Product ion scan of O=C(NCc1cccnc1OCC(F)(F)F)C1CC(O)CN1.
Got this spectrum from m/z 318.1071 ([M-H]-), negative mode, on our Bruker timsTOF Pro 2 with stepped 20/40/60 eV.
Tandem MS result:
strong (>30%): 318.1069 298.1011 165.0471 147.0367 145.0412
medium (5-30%): 278.0960 258.0881 240.0782 151.0515 136.0202 133.0409 127.0301 117.0458 99.0064 79.0001
weak (<5%): 218.0933 191.0640 119.0260 116.0137 94.0299
